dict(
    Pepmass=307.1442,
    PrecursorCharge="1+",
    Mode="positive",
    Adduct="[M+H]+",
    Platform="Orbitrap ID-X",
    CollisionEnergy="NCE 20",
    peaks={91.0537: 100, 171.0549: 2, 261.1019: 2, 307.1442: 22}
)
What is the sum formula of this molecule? C19H18N2O2
What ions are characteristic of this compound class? 91.0537 = benzyl/tropylium
Structure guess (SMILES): CCOC(=O)c1cn(Cc2ccccc2)nc1-c1ccccc1
So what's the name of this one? ethyl 1-benzyl-3-phenyl-1H-pyrazole-4-carboxylate
